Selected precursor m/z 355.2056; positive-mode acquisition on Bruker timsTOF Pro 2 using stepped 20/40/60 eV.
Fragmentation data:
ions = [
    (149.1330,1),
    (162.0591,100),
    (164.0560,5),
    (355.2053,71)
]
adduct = [M+H]+
neutral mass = 354.1977
formula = C18H30N2O3S
fragments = 162.0591 C6H12NO2S+
smiles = CN(CC(=O)NCC12CC3CC(CC(C3)C1)C2)C1CCS(=O)(=O)C1
